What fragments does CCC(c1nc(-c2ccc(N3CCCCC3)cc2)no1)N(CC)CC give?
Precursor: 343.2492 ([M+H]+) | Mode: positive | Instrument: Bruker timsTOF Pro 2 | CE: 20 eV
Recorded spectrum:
Major, 30-100%: m/z 114.1279 [C7H16N+], 343.2492 [C20H31N4O+]
Moderate, 5-30%: m/z 187.1236
Minor, 0-5%: m/z 230.1304 [C13H16N3O+]
